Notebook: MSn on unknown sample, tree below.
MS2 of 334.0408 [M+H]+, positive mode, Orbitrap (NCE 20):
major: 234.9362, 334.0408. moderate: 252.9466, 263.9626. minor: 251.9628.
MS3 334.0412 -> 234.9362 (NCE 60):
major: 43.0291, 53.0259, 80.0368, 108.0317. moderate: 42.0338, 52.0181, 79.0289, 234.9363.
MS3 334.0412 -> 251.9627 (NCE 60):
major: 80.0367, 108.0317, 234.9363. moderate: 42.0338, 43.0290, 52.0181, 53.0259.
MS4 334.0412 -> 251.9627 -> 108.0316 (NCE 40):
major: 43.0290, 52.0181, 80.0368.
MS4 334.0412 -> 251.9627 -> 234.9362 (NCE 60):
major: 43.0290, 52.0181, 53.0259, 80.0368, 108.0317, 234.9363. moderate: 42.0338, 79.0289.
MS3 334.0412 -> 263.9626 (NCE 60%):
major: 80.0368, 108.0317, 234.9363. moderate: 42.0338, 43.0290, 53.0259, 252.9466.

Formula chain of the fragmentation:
C11H17IN3O+ -(C6H13N)-> C5H4IN2O+
C11H17IN3O+ -(C6H10)-> C5H7IN3O+ -(H3IN)-> C5H4N2O+
C11H17IN3O+ -(C6H10)-> C5H7IN3O+ -(H3N)-> C5H4IN2O+
C11H17IN3O+ -(C5H10)-> C6H7IN3O+
1. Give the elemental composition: C11H16IN3O
2. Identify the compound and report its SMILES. CC1CCCCN1C(=O)c1nn(C)cc1I
